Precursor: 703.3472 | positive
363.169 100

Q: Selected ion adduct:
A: [2M+Na]+
Q: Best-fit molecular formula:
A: C20H24N2O3
Q: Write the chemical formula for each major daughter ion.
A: 363.169 C20H24N2NaO3+
Q: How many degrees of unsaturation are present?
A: 10
Q: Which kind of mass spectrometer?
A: Bruker timsTOF Pro 2
Q: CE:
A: 40 eV
Q: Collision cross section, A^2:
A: 270.2
